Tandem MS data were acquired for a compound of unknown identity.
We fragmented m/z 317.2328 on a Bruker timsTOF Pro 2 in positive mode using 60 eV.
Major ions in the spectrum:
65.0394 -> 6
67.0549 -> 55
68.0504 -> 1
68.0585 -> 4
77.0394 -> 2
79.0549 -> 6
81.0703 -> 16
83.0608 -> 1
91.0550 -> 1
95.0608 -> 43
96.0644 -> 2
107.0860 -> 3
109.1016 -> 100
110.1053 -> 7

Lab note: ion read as [M+H]+, so M = 317.2328 - 1.0073 = 316.2255 Da.
Of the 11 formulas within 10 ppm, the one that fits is C18H28N4O (-2.5 ppm, RDBE 7).
Key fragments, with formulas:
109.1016 C8H13+, loss of C10H16N4O
107.0860 C8H11+, loss of C10H18N4O
95.0608 C5H7N2+, loss of C13H22N2O
81.0703 C6H9+, loss of C12H20N4O
79.0549 C6H7+, loss of C12H22N4O
67.0549 C5H7+, loss of C13H22N4O
65.0394 C5H5+, loss of C13H24N4O
Fragment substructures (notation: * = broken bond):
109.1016 *C1(C)CC2CCC1C2
107.0860 *C1(C)CC2CCC1C2
95.0608 *Cc1ccnn1C
81.0703 *CC1CCC(*)C1
Everything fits Cn1nccc1CN1CCN(C(=O)C2(C)CC3CCC2C3)CC1, a C18H28N4O molecule.
